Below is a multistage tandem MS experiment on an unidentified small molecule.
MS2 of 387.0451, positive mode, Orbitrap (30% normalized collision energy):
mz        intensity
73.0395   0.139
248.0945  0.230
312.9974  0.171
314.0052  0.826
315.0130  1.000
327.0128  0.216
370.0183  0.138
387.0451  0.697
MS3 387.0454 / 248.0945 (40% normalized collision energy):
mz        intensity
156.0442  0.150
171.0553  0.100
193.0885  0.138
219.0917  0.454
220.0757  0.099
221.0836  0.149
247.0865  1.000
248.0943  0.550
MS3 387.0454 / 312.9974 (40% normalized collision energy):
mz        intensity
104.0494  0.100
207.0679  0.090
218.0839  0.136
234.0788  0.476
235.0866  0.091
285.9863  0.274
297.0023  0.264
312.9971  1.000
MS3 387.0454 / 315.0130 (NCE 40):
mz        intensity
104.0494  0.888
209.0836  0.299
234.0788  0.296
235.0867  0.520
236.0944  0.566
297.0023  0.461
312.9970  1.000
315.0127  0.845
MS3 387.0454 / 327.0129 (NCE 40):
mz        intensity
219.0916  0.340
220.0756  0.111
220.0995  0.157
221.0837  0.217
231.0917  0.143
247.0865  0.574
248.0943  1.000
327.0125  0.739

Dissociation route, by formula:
C17H16BrN4O2+, minus CH4BrN2O gives C16H12N2O+
C17H16BrN4O2+, minus C2H6N2O gives C15H10BrN2O+
C17H16BrN4O2+, minus C2H4N2O gives C15H12BrN2O+
C17H16BrN4O2+, minus CH4N2O gives C16H12BrN2O+
Adduct: [M+H]+
Formula: C17H15BrN4O2
Smiles: n1ccc(-c2cc(Br)ccc2OCC(=O)NN)n1-c1ccccc1
